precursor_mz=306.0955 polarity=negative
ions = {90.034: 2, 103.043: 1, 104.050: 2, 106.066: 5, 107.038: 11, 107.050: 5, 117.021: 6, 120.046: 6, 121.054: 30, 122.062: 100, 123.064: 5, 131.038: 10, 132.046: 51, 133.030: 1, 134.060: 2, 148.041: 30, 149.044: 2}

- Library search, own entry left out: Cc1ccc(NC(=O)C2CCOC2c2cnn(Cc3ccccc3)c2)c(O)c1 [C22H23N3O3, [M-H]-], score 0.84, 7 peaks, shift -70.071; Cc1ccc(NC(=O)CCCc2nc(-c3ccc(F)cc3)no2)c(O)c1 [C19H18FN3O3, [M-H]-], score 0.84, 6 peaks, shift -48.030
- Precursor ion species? [M-H]-
- Anyone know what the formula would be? C16H15F2NO3
- Assigned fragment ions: 148.041 C8H6NO2-, 132.046 C8H6NO-, 121.054 C7H7NO-
- Total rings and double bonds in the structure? 9
- What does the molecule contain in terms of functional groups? amide; benzene ring; furan
- Best-matching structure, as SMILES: Cc1cccc(OC(F)F)c1NC(=O)C1CC1c1ccco1
- Which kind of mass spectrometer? Bruker timsTOF Pro 2
- Which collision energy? 60 eV
- Collision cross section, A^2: 167.8
